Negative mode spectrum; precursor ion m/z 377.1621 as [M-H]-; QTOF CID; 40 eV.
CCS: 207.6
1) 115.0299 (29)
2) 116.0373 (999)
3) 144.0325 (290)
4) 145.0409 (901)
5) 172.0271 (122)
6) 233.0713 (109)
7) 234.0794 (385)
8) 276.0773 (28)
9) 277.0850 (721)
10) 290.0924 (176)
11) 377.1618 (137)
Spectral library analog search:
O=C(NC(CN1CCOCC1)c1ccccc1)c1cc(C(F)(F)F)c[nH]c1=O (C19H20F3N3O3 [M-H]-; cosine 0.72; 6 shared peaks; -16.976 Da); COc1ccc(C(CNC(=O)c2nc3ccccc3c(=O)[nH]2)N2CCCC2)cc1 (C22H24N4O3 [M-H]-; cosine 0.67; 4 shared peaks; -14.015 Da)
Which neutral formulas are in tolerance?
C21H22N4O3 (+0.5 ppm), C17H27FO8 (+1.0 ppm), C20H27ClN2O3 (-4.3 ppm); 86 CHNOPSFCl formulas within 10 ppm
Neutral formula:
C21H22N4O3
Product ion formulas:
290.0924 C17H12N3O2-; 172.0271 C9H4N2O2-; 145.0409 C8H5N2O-; 144.0325 C8H4N2O-
Structure, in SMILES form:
O=C(NC(CN1CCOCC1)c1ccccc1)c1n[nH]c2ccccc2c1=O
